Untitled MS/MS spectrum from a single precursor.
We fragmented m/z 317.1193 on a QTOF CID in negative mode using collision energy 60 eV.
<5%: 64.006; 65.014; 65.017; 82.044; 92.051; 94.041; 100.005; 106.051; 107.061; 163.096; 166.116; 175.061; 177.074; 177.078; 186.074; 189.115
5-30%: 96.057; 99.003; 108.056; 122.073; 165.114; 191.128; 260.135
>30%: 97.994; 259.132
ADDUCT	[M-H]-
FORMULA	C14H18N6OS
SMILES	n1nc(C2CCCN(C(=O)Nc3nccs3)C2)n2c1CCC2
